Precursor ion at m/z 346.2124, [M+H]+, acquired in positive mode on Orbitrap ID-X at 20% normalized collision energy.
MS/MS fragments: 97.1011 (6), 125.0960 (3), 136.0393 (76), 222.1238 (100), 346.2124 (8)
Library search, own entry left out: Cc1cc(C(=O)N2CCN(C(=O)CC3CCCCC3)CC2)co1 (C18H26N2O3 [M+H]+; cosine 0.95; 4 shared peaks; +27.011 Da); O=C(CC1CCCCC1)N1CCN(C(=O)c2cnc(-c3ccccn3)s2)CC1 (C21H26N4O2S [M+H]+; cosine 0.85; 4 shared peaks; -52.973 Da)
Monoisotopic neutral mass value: 345.2052
Determine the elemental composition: C19H27N3O3
What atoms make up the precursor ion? C19H28N3O3+
Connectivity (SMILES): COc1ncccc1C(=O)N1CCN(C(=O)CC2CCCCC2)CC1
